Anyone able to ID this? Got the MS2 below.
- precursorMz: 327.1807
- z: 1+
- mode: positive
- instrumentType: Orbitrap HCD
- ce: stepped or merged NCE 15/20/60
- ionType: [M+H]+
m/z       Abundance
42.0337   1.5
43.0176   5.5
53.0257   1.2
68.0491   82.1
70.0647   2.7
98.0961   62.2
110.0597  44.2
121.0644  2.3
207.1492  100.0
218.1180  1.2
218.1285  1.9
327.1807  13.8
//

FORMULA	C18H22N4O2
SMILES	Cc1noc(C)c1CN1CCC(COc2cc(C#N)ccn2)CC1
